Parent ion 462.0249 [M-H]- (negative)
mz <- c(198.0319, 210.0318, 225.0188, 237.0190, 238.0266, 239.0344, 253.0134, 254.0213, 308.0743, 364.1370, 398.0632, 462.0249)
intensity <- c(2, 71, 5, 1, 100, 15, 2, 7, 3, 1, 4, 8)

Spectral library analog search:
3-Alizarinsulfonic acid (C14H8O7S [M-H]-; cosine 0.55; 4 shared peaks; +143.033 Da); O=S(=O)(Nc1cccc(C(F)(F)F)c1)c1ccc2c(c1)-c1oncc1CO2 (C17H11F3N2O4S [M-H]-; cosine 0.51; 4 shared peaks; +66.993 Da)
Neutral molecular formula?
C21H12F3NO6S
Can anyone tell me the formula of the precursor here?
C21H11F3NO6S-
Class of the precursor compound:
Anthracenes / Anthraquinones
Q: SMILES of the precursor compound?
C1(=O)c2ccccc2C(=O)c2cc(S(=O)(=O)Nc3ccc(C(F)(F)F)cc3)c(O)c(O)c21
Instrument:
Orbitrap ID-X
Which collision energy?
NCE 45
